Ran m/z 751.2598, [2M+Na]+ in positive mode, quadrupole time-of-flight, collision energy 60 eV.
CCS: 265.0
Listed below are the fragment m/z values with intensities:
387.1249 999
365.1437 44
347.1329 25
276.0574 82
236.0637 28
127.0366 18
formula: C17H18F2N4O3
smiles: Cc1c(C(=O)N2CCCC(C(=O)O)C2)nnn1Cc1ccc(F)cc1F
